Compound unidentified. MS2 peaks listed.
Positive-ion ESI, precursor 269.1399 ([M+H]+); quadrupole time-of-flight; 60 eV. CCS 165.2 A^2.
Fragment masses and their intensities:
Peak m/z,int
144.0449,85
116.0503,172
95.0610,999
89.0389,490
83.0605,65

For [M+H]+ the neutral molecule weighs 269.1399 - 1.0073 = 268.1326.
18 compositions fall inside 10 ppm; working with C15H16N4O (+0.8 ppm; RDBE 10).
Proposed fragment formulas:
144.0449 C9H6NO+, loss of C6H11N3
116.0503 C8H6N+, loss of C7H11N3O
95.0610 C5H7N2+, loss of C10H10N2O
83.0605 C4H7N2+, loss of C11H10N2O
Suggested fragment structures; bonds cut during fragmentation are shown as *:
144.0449 *C(=O)c1cc2ccccc2[nH]1
116.0503 *c1cc2ccccc2[nH]1
95.0610 *Cc1nccn1C
83.0605 *c1nccn1C
Output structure CN(Cc1nccn1C)C(=O)c1cc2ccccc2[nH]1, formula C15H16N4O.
